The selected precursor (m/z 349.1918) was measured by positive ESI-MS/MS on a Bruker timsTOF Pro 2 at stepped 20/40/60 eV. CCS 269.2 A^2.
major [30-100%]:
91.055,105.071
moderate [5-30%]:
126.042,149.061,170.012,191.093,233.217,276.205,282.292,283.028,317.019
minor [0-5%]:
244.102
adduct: [M+H]+
formula: C22H24N2O2
fragments: 244.102 C17H12N2+, 105.071 C8H9+, 91.055 C7H7+
diagnostic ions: 91.055 = benzyl/tropylium
smiles: O=C(C1CCCN1C(=O)c1ccccc1)N1CC(Cc2ccccc2)C1
